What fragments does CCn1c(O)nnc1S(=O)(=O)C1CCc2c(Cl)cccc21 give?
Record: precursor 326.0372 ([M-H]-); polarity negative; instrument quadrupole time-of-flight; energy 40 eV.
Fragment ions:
strong (>30%): 63.964 [O2S-] 127.038 151.032 [C9H8Cl-]
medium (5-30%): 214.993 234.044
weak (<5%): 69.045 84.021 [C2H2N3O-] 111.043 112.052 [C4H6N3O-] 115.054 [C9H7-]
